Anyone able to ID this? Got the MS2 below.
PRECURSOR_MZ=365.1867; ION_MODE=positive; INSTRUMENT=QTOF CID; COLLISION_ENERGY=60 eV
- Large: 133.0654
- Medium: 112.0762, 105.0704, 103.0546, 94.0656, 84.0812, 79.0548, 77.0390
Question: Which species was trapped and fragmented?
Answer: [M+H]+
Question: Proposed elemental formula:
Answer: C22H24N2O3
Question: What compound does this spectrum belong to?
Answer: 1-[2-(2,3-dihydro-1-benzofuran-5-yl)acetyl]-N-phenylpiperidine-4-carboxamide
Question: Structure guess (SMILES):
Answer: O=C(Nc1ccccc1)C1CCN(C(=O)Cc2ccc3c(c2)CCO3)CC1
